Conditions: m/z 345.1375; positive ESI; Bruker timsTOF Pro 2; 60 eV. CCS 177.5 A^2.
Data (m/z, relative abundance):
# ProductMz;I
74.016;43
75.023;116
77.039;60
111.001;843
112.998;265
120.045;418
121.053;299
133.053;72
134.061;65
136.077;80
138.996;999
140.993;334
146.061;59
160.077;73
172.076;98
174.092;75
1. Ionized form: [M+H]+
2. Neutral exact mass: 344.1292
3. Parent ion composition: C19H22ClN2O2+
4. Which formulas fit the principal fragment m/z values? 174.092 C11H12NO+, 172.076 C11H10NO+, 160.077 C10H10NO+, 138.996 C7H4ClO+, 136.077 C8H10NO+, 120.045 C7H6NO+, 111.001 C6H4Cl+, 75.023 C6H3+
5. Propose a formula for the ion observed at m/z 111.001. C6H4Cl+
6. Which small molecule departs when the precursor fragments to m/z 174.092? C8H10ClNO
7. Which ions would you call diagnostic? 77.039 = phenyl
8. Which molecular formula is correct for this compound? C19H21ClN2O2
9. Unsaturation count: 10
10. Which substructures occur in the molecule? amide, methoxy, aniline nitrogen, benzene ring, pyrrolidine, aryl chloride
11. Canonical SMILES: COc1ccccc1N1CCC(CNC(=O)c2ccccc2Cl)C1
12. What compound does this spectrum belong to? 2-chloro-N-{[1-(2-methoxyphenyl)pyrrolidin-3-yl]methyl}benzamide
